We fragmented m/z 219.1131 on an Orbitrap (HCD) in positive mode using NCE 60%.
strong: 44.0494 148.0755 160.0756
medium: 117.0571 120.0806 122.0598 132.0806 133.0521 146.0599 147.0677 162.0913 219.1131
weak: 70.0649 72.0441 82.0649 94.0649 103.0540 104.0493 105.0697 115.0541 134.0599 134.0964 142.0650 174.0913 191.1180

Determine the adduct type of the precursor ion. [M+H]+. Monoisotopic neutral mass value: 218.1055. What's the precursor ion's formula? C12H15N2O2+. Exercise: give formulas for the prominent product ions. 162.0913 C10H12NO+; 160.0756 C10H10NO+; 148.0755 C9H10NO+; 146.0599 C9H8NO+; 132.0806 C9H10N+; 122.0598 C7H8NO+; 117.0571 C8H7N+; 44.0494 C2H6N+. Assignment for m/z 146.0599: C9H8NO+. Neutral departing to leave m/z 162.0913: C2H3NO. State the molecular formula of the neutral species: C12H14N2O2. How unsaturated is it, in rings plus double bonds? 7. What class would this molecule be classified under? Alkaloids and derivatives / Lupin alkaloids. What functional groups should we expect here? pyridine; piperidine. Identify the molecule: N-Formylcytisine. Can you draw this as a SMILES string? C12CC(CN(C=O)C1)Cn1c2cccc1=O.
